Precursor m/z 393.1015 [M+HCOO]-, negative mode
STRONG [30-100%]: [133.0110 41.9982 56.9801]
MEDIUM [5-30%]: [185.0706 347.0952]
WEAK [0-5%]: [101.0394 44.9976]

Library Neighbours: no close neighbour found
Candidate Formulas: C10H24N2O7S2 (+2.3 ppm), C9H20ClF2N6O2P (-2.6 ppm), C19H16N4OS (-3.4 ppm), C11H14F6N4O2 (+3.5 ppm), C13H20F4O4S (+4.2 ppm); 52 CHNOPSFCl formulas within 5 ppm
Formula: C19H16N4OS
Fragments: 347.0952 C19H15N4OS-, 101.0394 C8H5-, 41.9982 CNO-
Neutral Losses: CH2O2 (formic acid from the adduct) to 347.0952
Class: Indoles and derivatives / Indoles
Groups: amide, benzene ring, indole
Smiles: O=C(NCCc1c[nH]c2ccccc12)c1snnc1-c1ccccc1
Name: EiM08-12314
Instrument: Orbitrap ID-X, MSn scans merged into one pseudo-MS2
Collision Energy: stepped or merged NCE 15/20/40/60
